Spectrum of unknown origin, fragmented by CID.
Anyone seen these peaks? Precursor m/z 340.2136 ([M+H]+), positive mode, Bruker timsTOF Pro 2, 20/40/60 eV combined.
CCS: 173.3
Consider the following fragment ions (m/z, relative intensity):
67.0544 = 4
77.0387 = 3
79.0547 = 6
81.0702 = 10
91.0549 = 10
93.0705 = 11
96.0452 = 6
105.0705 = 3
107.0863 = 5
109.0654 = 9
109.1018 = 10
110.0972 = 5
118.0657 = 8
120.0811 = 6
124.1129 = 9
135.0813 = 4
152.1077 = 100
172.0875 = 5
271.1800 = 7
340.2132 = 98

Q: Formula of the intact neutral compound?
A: C19H25N5O
Q: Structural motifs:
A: amide, secondary amine, benzene ring, piperidine, pyrrolidine
Q: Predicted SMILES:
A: O=C(CC1CC2CCC(C1)N2)NCc1ccc(Cn2cncn2)cc1
